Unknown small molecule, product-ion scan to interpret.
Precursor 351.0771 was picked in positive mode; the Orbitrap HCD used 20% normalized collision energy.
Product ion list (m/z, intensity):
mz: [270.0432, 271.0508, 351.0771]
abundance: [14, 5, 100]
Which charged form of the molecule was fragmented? [M+Na]+. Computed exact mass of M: 328.0882. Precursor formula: C17H16N2NaO3S+. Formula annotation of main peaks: 271.0508 C12H12N2NaO2S+; 270.0432 C12H11N2NaO2S+. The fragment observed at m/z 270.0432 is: C12H11N2NaO2S+. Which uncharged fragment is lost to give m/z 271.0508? C5H4O. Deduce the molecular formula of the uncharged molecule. C17H16N2O3S. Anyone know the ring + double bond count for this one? 11. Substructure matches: amide, methoxy, benzene ring, furan, thiazole. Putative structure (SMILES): COc1cccc2sc(N(Cc3ccco3)C(=O)C3CC3)nc12.
